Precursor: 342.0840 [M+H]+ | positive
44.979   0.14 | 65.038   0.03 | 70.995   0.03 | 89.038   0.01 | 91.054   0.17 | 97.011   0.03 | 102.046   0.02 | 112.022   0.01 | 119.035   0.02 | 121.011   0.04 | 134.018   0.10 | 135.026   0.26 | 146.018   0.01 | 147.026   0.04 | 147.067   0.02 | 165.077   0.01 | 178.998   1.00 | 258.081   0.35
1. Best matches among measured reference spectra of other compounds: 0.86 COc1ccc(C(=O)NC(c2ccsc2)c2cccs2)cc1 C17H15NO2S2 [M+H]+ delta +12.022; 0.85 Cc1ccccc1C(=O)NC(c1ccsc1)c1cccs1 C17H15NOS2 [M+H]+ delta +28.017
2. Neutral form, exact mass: 341.0769
3. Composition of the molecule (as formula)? C16H15N5S2
4. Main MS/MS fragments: 258.081 C12H12N5S+; 178.998 C9H7S2+; 97.011 C5H5S+
5. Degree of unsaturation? 12
6. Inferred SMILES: n1cnc2c(ncn2CC)c1NC(c1cccs1)c1cccs1
7. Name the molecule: N-[bis(thiophen-2-yl)methyl]-9-ethyl-9H-purin-6-amine
8. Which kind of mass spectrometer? Orbitrap ID-X, MSn scans merged into one pseudo-MS2
9. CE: stepped or merged NCE 15/20/40/60
